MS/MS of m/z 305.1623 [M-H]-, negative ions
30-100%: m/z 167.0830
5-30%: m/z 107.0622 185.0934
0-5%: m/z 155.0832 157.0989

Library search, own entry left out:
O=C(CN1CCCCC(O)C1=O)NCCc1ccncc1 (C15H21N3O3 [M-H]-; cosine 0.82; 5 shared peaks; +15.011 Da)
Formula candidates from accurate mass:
C15H22N4O3 (+1.3 ppm), C13H27N2O4P (-4.1 ppm), C15H22F4N2 (-7.6 ppm), C12H26N4O3S (-9.8 ppm); 15 CHNOPSFCl formulas within 10 ppm
Proposed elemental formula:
C15H22N4O3
Can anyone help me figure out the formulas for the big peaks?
185.0934 C8H13N2O3-, 167.0830 C8H11N2O2-, 155.0832 C7H11N2O2-, 107.0622 C6H7N2-
Annotated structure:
N(CCc1nccnc1C)C(=O)CN1CCCCC(O)C1=O
Molecule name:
2-(3-hydroxy-2-oxoazepan-1-yl)-N-[2-(3-methylpyrazin-2-yl)ethyl]acetamide
Instrument:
Bruker timsTOF Pro 2
Energy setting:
20 eV
CCS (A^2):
174.1
